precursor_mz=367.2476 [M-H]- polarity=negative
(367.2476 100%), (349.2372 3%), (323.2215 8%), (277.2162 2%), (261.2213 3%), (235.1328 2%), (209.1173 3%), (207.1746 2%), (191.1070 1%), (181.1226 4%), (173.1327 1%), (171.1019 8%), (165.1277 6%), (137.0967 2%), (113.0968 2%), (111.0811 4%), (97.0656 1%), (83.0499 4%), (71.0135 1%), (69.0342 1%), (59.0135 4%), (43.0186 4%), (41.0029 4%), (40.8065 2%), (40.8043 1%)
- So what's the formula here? C21H36O5
- Anyone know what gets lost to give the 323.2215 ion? C2H4O
- Name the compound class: Lipids and lipid-like molecules > Fatty Acyls > Eicosanoids
- Identify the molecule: Carboprost
- Write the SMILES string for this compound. CCCCCC(C)(O)C=CC1C(O)CC(O)C1CC=CCCCC(=O)O
- Instrument: Orbitrap ID-X
- Collision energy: NCE 20/45/60 merged
